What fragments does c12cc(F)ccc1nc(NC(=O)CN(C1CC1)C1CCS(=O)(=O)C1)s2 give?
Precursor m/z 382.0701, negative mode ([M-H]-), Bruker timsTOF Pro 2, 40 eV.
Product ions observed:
mz|Abundance|ion
166.0012|0.05|
167.0084|1.00|C7H4FN2S-
236.0300|0.08|C10H7FN3OS-
264.0621|0.17|C12H11FN3OS-
290.0776|0.16|C14H13FN3OS-
Ion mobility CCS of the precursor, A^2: 189.2
